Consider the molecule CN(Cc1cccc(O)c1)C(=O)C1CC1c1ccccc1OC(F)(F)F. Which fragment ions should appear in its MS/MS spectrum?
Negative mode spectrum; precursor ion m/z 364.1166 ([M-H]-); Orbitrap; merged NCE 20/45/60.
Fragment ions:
84.9901 87
106.0419 3
107.0497 5
119.0497 5
121.0289 2
134.0605 2
136.0762 6
148.0762 2
159.0319 4
160.0396 2
174.0554 9
175.0632 15
176.0711 9
200.0494 2
364.1166 100
